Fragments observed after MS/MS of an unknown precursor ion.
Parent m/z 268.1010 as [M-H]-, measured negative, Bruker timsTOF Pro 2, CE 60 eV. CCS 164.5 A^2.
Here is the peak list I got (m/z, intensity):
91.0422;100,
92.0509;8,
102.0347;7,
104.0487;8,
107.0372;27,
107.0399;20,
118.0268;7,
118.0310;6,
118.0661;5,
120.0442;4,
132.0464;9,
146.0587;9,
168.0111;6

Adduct [M-H]- -> M = 268.1010 + 1.0073 = 269.1083 Da
Accurate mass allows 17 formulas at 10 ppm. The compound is C13H19NO3S (-1.1 ppm, 5 rings plus double bonds).
Subformula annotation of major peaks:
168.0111 C7H6NO2S-, loss of C6H12O
146.0587 C9H8NO-, loss of C4H10O2S
104.0487 C7H6N-, loss of C6H12O3S
102.0347 C7H4N-, loss of C6H14O3S
92.0509 C6H6N-, loss of C7H12O3S
Interpreted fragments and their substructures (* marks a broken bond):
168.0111 *CS(=O)(=O)c1ccc(N*)cc1
92.0509 *Nc1ccc(*)cc1
Our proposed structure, CCS(=O)(=O)c1ccc(NC2CCCC2O)cc1, matches the formula C13H19NO3S.
